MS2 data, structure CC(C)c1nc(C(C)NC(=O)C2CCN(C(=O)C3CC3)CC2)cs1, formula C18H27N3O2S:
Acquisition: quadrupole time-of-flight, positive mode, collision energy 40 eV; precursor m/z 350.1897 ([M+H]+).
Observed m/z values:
154.0692,100  139.0456,13  112.0760,12  156.0655,5  129.1027,3  84.0809,3  85.0104,2  138.0374,2
